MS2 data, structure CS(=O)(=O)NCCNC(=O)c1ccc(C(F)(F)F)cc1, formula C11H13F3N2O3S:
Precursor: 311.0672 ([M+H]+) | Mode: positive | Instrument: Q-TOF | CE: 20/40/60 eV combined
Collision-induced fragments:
• (311.0681,123) (C11H14F3N2O3S+)
• (216.0639,157) (C10H9F3NO+)
• (173.0225,999)
• (145.0269,700) (C7H4F3+)
• (95.0296,28)
